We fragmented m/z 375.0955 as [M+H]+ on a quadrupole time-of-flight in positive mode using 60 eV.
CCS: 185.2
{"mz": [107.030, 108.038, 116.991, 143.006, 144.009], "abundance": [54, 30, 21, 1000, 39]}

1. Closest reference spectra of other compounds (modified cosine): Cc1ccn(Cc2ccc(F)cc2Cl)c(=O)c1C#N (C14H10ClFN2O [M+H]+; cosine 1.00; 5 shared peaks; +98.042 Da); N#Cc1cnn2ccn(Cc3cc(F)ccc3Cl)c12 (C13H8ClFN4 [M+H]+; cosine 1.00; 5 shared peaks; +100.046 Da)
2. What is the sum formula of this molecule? C16H20ClFN2O3S
3. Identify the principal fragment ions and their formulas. 143.006 C7H5ClF+, 107.030 C7H4F+
4. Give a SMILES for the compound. O=C(Cc1c(F)cccc1Cl)N1CC(S(=O)(=O)NC2CCCC2)C1
5. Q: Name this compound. 1-[2-(2-chloro-6-fluorophenyl)acetyl]-N-cyclopentylazetidine-3-sulfonamide
